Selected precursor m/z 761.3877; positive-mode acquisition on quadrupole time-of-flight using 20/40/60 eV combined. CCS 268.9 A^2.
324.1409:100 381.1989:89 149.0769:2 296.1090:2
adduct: [2M+H]+
formula: C23H25FN2O2
precursor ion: C46H51F2N4O4+
